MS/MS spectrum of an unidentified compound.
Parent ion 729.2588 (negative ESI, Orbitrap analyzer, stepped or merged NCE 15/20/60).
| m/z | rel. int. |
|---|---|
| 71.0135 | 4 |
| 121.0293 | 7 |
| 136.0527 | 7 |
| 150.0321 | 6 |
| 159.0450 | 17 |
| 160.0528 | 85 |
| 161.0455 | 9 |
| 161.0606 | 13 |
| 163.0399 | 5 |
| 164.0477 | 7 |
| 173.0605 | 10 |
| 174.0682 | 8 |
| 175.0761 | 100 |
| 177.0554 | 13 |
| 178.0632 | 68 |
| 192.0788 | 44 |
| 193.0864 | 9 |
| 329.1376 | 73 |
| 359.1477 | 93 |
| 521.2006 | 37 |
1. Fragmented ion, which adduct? [M+HCOO]-
2. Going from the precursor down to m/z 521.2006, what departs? C7H12O7
3. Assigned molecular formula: C32H44O16
4. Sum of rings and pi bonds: 11
5. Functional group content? alcohol, methoxy, glycoside, benzene ring
6. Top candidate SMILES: COc1cc(CC2COC(c3ccc(OC4OC(CO)C(O)C(O)C4O)c(OC)c3)C2CO)ccc1OC1OC(CO)C(O)C(O)C1O
7. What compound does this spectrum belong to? Clemastanin B
8. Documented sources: Sedum sarmentosum
